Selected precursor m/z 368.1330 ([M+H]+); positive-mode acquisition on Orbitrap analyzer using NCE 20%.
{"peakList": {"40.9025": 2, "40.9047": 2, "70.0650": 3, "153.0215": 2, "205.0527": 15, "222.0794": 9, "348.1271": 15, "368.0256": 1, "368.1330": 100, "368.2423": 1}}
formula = C18H20ClF2N3O
precursor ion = C18H21ClF2N3O+
fragments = 348.1271 C18H20ClFN3O+, 222.0794 C11H13ClN3+, 205.0527 C11H10ClN2+
smiles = O=C(C1CCC(F)(F)CC1)N1CCCC1c1nc2ccc(Cl)cc2[nH]1
